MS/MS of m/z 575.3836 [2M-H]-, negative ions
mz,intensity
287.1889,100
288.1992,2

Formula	C16H24N4O
Precursor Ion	C32H47N8O2-
Fragments	287.1889 C16H23N4O-
Instrument	Bruker timsTOF Pro 2
Collision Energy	20 eV
Ccs	255.3
